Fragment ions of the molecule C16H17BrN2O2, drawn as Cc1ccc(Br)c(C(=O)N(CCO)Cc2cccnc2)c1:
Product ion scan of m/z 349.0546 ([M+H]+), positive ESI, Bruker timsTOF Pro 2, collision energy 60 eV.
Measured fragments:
65.0391 Th, 6 / 80.0497 Th, 8 [C5H6N+] / 89.0387 Th, 42 [C7H5+] /
90.0467 Th, 100 [C7H6+] / 92.0498 Th, 26 [C6H6N+] / 93.0575 Th, 32 [C6H7N+] /
94.0653 Th, 24 [C6H8N+] / 107.0608 Th, 10 [C6H7N2+] / 116.0497 Th, 6 [C8H6N+] /
117.0577 Th, 6 [C8H7N+] / 121.0767 Th, 3 [C7H9N2+] / 168.9651 Th, 91 [C7H6Br+] /
196.9610 Th, 46 [C8H6BrO+] / 197.9693 Th, 10 [C8H7BrO+]
